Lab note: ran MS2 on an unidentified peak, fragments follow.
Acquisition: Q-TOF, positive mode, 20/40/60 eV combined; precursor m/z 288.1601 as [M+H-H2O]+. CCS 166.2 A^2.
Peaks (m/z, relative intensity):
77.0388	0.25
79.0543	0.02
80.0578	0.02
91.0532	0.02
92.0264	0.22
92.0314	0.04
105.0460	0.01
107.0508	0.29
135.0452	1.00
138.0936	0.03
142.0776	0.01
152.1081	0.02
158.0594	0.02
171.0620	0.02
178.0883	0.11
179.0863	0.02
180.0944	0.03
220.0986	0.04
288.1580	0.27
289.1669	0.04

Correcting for [M+H-H2O]+, the parent compound comes out at 288.1601 + 17.0033 = 305.1634 Da.
My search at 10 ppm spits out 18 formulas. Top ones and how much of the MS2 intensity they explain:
C17H23NO4 +2.2 ppm, 91%
C11H24N5O3P +5.6 ppm, 94%
C10H20FN7O3 +7.3 ppm, 94%
Fragment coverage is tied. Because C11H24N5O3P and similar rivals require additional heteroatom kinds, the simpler C17H23NO4 is chosen (+2.2 ppm; RDBE 7).
Subformula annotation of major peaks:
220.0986 C12H14NO3+, loss of C5H8
178.0883 C10H12NO2+, loss of C7H10O
135.0452 C8H7O2+, loss of C9H15NO; methylenedioxybenzyl or methoxybenzoyl
107.0508 C7H7O+, loss of C10H15NO2
92.0264 C6H4O+, loss of C11H18NO2
77.0388 C6H5+, loss of C11H17NO3; phenyl
Annotation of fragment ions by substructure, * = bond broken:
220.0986 *C1COCCN1C(=O)c1cccc(OC)c1
178.0883 *CCN(*)C(=O)c1cccc(OC)c1
135.0452 *C(=O)c1cccc(OC)c1
107.0508 *c1cccc(OC)c1
Structure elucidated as COc1cccc(C(=O)N2CCOCC2C2CCCC2O)c1; its formula is C17H23NO4.
